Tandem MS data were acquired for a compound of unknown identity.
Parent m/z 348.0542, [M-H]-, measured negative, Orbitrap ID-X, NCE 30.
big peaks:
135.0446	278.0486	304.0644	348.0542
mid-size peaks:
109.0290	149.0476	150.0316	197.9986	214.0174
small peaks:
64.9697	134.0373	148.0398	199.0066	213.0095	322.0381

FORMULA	C16H15NO6S
SMILES	O=C(O)c1ccc(CNS(=O)(=O)c2ccc3c(c2)OCCO3)cc1
